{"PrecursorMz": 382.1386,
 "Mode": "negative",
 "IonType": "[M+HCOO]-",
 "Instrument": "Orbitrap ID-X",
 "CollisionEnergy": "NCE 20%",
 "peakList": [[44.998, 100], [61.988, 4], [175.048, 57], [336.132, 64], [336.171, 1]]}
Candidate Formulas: C17H18F3N3O (+0.6 ppm), C19H22ClF2N (-1.4 ppm), C12H16FN9O2 (-2.1 ppm), C15H23F3NO2P (-4.3 ppm); 24 CHNOPSFCl formulas within 5 ppm
Formula: C17H18F3N3O
Precursor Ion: C18H19F3N3O3-
Rdbe: 9
Groups: amide, benzene ring, pyrazole, trifluoromethyl
Smiles: Cc1ccccc1C(=O)NCCn1nc(C(F)(F)F)cc1C1CC1
